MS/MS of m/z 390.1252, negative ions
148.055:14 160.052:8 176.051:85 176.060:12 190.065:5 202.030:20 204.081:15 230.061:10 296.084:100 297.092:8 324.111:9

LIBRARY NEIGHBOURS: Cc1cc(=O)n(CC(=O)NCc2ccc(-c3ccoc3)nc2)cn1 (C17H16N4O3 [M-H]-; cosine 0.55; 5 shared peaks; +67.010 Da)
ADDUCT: [M+HCOO]-
FORMULA: C18H17F2N3O2
FRAGMENTS: 296.084 C16H11FN3O2-, 176.051 C10H7FNO-
SMILES: O=C(CNC(=O)C1(c2ccc(F)cc2F)CCC1)Nc1cccnc1
INSTRUMENT: Bruker timsTOF Pro 2
COLLISION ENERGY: 40 eV
CCS: 186.2
